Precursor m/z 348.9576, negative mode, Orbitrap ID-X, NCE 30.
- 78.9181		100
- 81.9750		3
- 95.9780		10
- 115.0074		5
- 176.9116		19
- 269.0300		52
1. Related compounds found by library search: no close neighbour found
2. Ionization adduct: [M-H]-
3. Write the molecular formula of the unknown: C10H9BrF2N4OS
4. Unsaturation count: 7
5. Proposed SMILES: Cc1cc(C(F)F)nn1CC(=O)Nc1ncc(Br)s1
6. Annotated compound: N-(5-bromo-1,3-thiazol-2-yl)-2-[3-(difluoromethyl)-5-methyl-1H-pyrazol-1-yl]acetamide
